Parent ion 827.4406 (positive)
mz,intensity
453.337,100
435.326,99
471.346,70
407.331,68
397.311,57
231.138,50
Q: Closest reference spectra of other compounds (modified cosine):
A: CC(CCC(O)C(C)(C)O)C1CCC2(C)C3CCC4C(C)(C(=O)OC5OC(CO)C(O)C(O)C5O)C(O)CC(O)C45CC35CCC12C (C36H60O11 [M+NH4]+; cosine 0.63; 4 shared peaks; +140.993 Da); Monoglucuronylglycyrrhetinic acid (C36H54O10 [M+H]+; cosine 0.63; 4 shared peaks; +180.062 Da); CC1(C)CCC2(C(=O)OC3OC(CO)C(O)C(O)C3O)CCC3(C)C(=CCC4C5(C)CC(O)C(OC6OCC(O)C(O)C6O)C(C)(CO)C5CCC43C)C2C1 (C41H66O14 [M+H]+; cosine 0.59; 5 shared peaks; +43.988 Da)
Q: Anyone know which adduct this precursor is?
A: [M+H]+
Q: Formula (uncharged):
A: C42H66O16
Q: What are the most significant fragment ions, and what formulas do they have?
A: 471.346 C30H47O4+, 453.337 C30H45O3+, 435.326 C30H43O2+
Q: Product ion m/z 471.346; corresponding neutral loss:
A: C12H20O12
Q: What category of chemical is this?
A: Prenol lipids / Terpene glycosides
Q: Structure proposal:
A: CC1(C)CCC2(C(=O)OC3OC(CO)C(O)C(O)C3O)CCC3(C)C(=CCC4C5(C)CCC(OC6OC(C(=O)O)C(O)C(O)C6O)C(CO)(CO)C5CCC43C)C2C1
Q: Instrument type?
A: Orbitrap ID-X
Q: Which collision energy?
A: NCE 15
